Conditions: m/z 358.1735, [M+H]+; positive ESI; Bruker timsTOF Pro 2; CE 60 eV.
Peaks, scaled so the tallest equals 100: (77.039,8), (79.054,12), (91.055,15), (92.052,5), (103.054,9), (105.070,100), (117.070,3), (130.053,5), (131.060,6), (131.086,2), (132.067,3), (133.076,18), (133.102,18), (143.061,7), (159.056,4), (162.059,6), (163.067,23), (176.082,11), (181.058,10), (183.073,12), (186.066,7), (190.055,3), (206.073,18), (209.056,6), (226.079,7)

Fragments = 163.067 C9H8FN2+, 133.076 C8H9N2+, 105.070 C8H9+
Formula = C20H21F2N3O
Rdbe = 11
Groups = amide; benzene ring; imidazole
Smiles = CCc1ccc(C(C)NC(=O)c2ccc3c(c2)nc(C(F)F)n3C)cc1
Name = 2-(difluoromethyl)-N-[1-(4-ethylphenyl)ethyl]-1-methyl-1H-1,3-benzodiazole-5-carboxamide
